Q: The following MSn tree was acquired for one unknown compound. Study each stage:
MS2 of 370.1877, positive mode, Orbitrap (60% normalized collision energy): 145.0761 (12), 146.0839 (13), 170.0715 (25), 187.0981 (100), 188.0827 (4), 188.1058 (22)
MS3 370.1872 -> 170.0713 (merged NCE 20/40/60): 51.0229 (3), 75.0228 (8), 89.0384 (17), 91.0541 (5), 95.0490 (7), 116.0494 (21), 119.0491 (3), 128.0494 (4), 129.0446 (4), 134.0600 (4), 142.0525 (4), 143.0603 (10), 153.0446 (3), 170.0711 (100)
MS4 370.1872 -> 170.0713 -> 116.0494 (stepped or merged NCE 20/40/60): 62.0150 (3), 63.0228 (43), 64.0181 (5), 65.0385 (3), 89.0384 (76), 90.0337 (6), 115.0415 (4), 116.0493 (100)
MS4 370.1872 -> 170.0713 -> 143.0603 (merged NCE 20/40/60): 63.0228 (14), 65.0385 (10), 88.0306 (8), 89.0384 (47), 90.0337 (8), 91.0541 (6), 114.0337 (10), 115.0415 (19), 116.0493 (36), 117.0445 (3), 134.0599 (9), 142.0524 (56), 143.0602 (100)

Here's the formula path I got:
C19H24N5O3+ -(C9H16N2O3)-> C10H8N3+ -(C2H2N2)-> C8H6N+
C19H24N5O3+ -(C9H16N2O3)-> C10H8N3+ -(CHN)-> C9H7N2+
ADDUCT	[M+H]+
FORMULA	C19H23N5O3
CLASS	Organoheterocyclic compounds > Diazanaphthalenes > Benzodiazines
NAME	trimetrexate
SMILES	COc1cc(NCc2ccc3nc(N)nc(N)c3c2C)cc(OC)c1OC
